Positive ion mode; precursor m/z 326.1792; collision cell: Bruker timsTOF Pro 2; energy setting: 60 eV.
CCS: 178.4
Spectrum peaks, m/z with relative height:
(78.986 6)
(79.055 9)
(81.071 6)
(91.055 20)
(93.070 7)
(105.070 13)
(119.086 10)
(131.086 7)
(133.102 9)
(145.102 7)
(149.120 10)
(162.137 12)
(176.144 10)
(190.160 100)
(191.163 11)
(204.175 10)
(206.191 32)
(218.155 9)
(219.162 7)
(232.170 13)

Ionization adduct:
[M+H]+
What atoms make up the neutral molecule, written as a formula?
C17H27NO3S
Anyone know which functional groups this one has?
amide; piperidine
What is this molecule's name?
2-methanesulfonyl-1-{spiro[adamantane-2,4'-piperidin]-1'-yl}ethan-1-one
Structure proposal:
CS(=O)(=O)CC(=O)N1CCC2(CC1)C1CC3CC(C1)CC2C3
